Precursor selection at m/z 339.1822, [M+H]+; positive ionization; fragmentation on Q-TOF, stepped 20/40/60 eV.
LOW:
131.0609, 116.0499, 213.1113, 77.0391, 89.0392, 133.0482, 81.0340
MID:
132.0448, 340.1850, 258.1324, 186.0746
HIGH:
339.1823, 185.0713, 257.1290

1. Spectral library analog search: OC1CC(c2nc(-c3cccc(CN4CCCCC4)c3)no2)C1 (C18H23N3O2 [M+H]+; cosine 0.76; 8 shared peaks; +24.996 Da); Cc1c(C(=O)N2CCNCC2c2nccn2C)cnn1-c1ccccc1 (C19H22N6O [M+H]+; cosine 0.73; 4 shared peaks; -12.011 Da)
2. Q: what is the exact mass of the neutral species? 338.1743
3. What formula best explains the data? C19H22N4O2
4. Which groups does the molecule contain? benzene ring, imidazole
5. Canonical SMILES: c1cn(Cc2cccc(-c3noc(C4CC(OCC)C4)n3)c2)c(C)n1
